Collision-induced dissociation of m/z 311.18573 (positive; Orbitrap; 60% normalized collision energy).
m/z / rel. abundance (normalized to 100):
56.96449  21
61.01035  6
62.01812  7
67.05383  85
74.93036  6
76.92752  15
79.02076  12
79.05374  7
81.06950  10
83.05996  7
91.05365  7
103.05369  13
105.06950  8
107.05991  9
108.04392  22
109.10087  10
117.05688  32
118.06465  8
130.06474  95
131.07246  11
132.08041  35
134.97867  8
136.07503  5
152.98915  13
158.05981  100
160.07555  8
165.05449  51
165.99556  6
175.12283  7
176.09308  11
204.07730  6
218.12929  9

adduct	[M+H]+
neutral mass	310.1794
precursor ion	C18H23N4O+
fragments	132.08041 C9H10N+, 117.05688 C8H7N+, 67.05383 C5H7+
formula	C18H22N4O
rdbe	10
groups	amide; benzene ring
smiles	n1nn(-c2ccc(C)cc2)cc1C(=O)NCCC1=CCCCC1
